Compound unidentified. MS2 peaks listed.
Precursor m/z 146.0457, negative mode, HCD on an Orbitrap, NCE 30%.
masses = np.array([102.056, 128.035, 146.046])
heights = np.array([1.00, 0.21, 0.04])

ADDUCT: [M-H]-
FRAGMENTS: 128.035 C5H6NO3-; 102.056 C4H8NO2-
FORMULA: C5H9NO4
CLASS: Carboxylic acids and derivatives / Amino acids, peptides, and analogues
NP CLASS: Amino acids and Peptides / Small peptides
SMILES: C(CC(=O)O)C(N)C(=O)O
